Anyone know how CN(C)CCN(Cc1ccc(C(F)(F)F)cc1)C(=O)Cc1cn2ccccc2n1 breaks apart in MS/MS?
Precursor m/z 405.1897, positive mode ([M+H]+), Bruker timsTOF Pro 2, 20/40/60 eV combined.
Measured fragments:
72.081 [31]; 78.034 [26]; 105.045 [40]; 131.061 [279]; 159.056 [999]; 201.090 [33]; 202.086 [25]; 247.142 [152]; 289.095 [29]; 360.132 [129]; 405.191 [220].
Collision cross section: 191.1
